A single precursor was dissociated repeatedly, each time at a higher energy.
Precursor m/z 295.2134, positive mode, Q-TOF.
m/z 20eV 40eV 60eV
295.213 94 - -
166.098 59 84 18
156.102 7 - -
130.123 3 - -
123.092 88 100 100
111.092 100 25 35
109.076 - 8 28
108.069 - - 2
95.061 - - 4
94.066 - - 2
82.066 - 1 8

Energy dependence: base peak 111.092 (C6H11N2+) at low CE -> 123.092 (C7H11N2+) at high CE.
Q: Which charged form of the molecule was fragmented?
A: [M+H]+
Q: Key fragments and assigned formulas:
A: 166.098 C8H12N3O+; 123.092 C7H11N2+; 111.092 C6H11N2+; 109.076 C6H9N2+
Q: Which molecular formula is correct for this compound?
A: C15H26N4O2
Q: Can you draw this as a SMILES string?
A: C(CC)C1CN(C(=O)NCc2c(C)nn(C)c2C)CCO1
Q: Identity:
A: 2-propyl-N-[(1,3,5-trimethyl-1H-pyrazol-4-yl)methyl]morpholine-4-carboxamide
